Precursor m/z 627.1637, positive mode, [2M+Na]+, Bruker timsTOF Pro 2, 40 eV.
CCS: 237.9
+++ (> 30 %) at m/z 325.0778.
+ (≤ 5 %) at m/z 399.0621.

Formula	C13H13F3N2O3
